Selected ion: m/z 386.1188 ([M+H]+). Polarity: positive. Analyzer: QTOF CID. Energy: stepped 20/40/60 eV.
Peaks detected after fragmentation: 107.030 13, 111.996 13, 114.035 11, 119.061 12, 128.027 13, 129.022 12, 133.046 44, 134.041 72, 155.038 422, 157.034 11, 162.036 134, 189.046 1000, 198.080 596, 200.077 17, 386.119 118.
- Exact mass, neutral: 385.1106
- What's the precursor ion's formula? C19H18ClFN5O+
- Which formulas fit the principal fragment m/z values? 155.038 C7H8ClN2+
- Single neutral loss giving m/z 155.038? C12H10FN3O
- Identify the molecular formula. C19H17ClFN5O
- Enter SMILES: O=C(c1c[nH]nc1-c1ccccc1F)N1CCN(c2ncccc2Cl)CC1
